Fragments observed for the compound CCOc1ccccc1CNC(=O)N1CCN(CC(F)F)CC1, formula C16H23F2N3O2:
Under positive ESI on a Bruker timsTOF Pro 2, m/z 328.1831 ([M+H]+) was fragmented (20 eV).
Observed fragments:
91.055: 4 <C7H7+>, 107.086: 2 <C8H11+>, 135.081: 67 <C9H11O+>, 151.104: 100 <C6H13F2N2+>, 177.084: 5 <C7H11F2N2O+>
